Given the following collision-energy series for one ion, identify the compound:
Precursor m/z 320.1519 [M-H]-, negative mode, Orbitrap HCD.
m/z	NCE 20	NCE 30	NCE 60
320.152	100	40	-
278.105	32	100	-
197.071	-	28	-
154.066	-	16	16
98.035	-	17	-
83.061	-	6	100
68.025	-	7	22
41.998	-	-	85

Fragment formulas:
278.105 C15H12N5O-; 197.071 C12H9N2O-; 154.066 C11H8N-; 68.025 C2H2N3-; 41.998 CNO-
Neutral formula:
C18H19N5O
Putative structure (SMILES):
CC(C)n1ncnc1CNC(=O)c1cncc(-c2ccccc2)c1
Name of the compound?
5-phenyl-N-{[1-(propan-2-yl)-1H-1,2,4-triazol-5-yl]methyl}pyridine-3-carboxamide
